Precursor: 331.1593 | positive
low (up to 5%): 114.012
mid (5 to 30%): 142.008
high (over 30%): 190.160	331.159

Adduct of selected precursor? [M+H]+
Chemical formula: C17H22N4OS
Assign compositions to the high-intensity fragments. 190.160 C13H20N+; 142.008 C4H4N3OS+; 114.012 C3H4N3S+
Loss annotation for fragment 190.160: C4H3N3OS
What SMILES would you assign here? C(Sc1nnc[nH]1)C(=O)N1CCCC(Cc2ccc(C)cc2)C1
Instrument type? Bruker timsTOF Pro 2
CE: 20 eV
CCS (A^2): 179.4
